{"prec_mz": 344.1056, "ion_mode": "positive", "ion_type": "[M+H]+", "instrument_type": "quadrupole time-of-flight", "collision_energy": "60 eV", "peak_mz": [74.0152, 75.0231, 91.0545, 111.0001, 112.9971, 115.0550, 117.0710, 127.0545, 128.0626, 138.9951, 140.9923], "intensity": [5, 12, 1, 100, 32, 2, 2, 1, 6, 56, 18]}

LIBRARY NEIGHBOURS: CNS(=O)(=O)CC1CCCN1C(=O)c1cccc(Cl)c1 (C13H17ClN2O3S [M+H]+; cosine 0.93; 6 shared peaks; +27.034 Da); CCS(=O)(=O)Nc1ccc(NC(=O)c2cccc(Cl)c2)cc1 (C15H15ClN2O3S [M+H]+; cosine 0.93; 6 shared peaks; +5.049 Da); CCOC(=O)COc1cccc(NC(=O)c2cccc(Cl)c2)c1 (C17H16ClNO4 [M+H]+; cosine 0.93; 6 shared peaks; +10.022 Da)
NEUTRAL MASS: 343.0975
CANDIDATE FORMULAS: C20H13F4N (-0.3 ppm), C19H18ClNO3 (+2.3 ppm), C22H14FNO2 (-7.4 ppm), C9H22ClN7OS2 (-9.5 ppm); 80 CHNOPSFCl formulas within 10 ppm
FORMULA: C19H18ClNO3
SMILES: O=C(O)c1ccccc1C1CCN(C(=O)c2ccc(Cl)cc2)CC1
